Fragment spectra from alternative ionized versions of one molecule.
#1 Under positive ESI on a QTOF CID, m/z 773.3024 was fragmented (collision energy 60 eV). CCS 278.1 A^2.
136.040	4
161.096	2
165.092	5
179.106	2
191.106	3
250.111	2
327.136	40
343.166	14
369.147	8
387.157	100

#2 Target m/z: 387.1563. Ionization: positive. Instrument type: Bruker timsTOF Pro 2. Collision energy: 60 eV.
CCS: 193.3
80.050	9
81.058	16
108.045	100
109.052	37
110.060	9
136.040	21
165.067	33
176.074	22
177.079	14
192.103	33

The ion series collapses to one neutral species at 386.1476 from 773.3024 as [2M+H]+, 386.1490 from 387.1563 as [M+H]+.
Give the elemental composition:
C20H22N2O6
Fragmentation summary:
from the [2M+H]+ precursor, 387.157 C20H23N2O6+; 343.166 C19H23N2O4+; 327.136 C18H19N2O4+; 165.092 C10H13O2+; 136.040 C7H6NO2+
Structure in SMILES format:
COc1cc2c(cc1OC)C(CC(=O)O)N(C(=O)c1cccc(=O)n1C)CC2
